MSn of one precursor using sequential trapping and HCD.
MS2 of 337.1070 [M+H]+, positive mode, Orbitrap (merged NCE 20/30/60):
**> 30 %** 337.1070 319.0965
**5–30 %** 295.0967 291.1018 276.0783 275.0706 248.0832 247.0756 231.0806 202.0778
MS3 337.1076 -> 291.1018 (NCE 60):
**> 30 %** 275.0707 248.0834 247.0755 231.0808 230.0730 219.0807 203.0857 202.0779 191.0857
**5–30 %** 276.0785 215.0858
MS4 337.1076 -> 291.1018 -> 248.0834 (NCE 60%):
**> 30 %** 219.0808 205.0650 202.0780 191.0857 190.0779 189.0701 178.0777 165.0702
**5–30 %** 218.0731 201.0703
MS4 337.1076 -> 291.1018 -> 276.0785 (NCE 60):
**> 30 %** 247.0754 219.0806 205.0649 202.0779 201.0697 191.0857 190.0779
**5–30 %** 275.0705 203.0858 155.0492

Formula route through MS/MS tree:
C20H17O5+ -(CH2O2)-> C19H15O3+ -(C2H3O)-> C17H12O2+
C20H17O5+ -(CH2O2)-> C19H15O3+ -(CH3)-> C18H12O3+
Determine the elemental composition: C20H16O5. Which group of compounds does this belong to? Angucyclines. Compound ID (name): 8-O-methyltetrangomycin. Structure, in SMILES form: COc1cccc2c1C(=O)c1ccc3c(c1C2=O)C(=O)CC(C)(O)C3.
